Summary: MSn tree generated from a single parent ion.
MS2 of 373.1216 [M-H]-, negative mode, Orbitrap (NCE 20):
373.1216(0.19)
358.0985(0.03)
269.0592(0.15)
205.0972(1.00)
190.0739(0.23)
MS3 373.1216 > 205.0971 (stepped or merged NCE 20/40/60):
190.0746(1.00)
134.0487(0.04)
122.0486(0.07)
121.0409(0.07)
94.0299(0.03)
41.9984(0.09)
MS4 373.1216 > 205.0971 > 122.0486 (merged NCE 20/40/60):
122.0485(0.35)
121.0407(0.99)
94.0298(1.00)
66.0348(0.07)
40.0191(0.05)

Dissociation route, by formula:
C19H21N2O4S- -(C8H8O2S)-> C11H13N2O2-
MolecularFormula:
C19H22N2O4S
Structural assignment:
COc1ccc(NS(=O)(=O)CCc2ccccc2)cc1N1CCCC1=O
